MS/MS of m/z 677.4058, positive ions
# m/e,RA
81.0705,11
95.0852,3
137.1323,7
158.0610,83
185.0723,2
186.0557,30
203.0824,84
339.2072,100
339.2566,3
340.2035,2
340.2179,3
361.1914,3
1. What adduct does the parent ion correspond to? [2M+H]+
2. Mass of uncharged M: 338.1994
3. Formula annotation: C21H26N2O2
4. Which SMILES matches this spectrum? O=C(Cc1cc2ccccc2c(=O)[nH]1)NC1CCCCC12CCCC2
5. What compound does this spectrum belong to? 2-(1-oxo-1,2-dihydroisoquinolin-3-yl)-N-{spiro[4.5]decan-6-yl}acetamide
6. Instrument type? Bruker timsTOF Pro 2
7. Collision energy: 60 eV
8. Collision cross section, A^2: 260.9
